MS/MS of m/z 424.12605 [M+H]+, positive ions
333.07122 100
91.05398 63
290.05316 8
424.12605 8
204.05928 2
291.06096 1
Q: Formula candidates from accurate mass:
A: C21H21N5OS2 (+0.1 ppm), C14H31Cl2N3O3S2 (+0.9 ppm), C14H25ClF3N3O4S (-4.4 ppm), C13H20ClF2N9OS (+4.6 ppm), C15H32Cl2NO4PS (+5.0 ppm); 103 CHNOPSFCl formulas within 5 ppm
Q: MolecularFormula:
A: C21H21N5OS2
Q: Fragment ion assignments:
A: 333.07122 C14H15N5OS2+; 290.05316 C12H12N5S2+; 91.05398 C7H7+
Q: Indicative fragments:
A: 91.05398 = benzyl/tropylium
Q: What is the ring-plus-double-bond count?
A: 14
Q: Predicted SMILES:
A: CC(=O)CSc1nnc(-c2sc3nc(C)cc(C)c3c2N)n1Cc1ccccc1
Q: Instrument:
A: Orbitrap ID-X
Q: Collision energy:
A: NCE 30%
